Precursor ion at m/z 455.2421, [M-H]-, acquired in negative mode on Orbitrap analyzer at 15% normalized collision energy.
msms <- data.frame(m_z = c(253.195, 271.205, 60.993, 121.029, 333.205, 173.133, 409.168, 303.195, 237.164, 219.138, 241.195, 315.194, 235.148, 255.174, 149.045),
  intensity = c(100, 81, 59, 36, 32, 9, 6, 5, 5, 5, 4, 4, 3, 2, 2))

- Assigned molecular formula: C27H36O6
- Major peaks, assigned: 333.205 C20H29O4-; 271.205 C19H27O-; 253.195 C19H25-; 173.133 C13H17-; 121.029 C7H5O2-
- Is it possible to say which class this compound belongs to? Prenol lipids / Diterpenoids
- Which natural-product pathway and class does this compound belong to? Terpenoids > Diterpenoids
- Functional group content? carboxylic acid, ester, alcohol, benzene ring
- 2D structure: C=C1C(O)C(OC(=O)c2ccccc2)C2C(C)(C(=O)O)CCCC2(C)C1CCC(C)=CCO
- Which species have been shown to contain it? Scoparia dulcis
